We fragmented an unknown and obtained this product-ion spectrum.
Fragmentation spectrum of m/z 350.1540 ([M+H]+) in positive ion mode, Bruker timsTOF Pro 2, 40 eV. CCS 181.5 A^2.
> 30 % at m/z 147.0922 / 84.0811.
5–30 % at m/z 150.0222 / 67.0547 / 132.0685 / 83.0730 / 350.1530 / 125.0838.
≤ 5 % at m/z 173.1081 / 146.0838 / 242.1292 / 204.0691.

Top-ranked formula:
C17H23N3O3S
Suggested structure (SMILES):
CCc1nc2ccccc2n1C1CCN(C(=O)CS(C)(=O)=O)CC1
